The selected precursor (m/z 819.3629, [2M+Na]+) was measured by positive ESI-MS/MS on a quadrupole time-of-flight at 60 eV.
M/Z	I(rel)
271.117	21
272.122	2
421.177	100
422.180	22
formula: C20H23FN6O2
